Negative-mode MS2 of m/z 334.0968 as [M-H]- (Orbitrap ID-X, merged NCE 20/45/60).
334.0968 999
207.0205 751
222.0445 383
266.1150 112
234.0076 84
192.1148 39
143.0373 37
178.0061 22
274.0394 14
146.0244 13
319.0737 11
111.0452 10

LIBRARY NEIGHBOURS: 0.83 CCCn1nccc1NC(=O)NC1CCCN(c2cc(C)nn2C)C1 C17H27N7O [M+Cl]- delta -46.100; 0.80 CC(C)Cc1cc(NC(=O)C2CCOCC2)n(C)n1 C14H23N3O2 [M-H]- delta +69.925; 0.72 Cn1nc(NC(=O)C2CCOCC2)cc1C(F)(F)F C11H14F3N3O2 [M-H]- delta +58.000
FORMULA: C16H18ClN3O3
RDBE: 9
SMILES: COc1ccc(Cl)cc1-c1cc(NC(=O)CC2CCOC2)n[nH]1
